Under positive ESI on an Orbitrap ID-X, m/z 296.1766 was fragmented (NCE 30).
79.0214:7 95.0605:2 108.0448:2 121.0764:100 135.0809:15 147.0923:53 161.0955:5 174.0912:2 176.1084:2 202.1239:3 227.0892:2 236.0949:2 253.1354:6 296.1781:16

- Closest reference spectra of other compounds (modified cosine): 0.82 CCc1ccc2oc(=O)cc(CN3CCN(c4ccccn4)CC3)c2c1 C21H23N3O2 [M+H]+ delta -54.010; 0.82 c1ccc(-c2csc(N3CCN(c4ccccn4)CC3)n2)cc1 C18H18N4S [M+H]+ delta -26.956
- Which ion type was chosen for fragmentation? [M+H-H2O]+
- Candidate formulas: C15H24FN3O3 (-0.9 ppm), C9H25FN7O2P (+2.4 ppm), C18H23N3O2 (+2.7 ppm), C10H27N5O4S (+4.8 ppm); 14 CHNOPSFCl formulas within 5 ppm
- From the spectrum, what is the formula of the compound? C18H23N3O2
- MS2 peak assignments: 147.0923 C9H11N2+; 135.0809 C9H11O+; 121.0764 C7H9N2+
- SMILES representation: COc1ccc(C(O)CN2CCN(c3ccccn3)CC2)cc1
- Compound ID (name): 1-(4-METHOXYPHENYL)-2-[4-(PYRIDIN-2-YL)PIPERAZIN-1-YL]ETHAN-1-OL
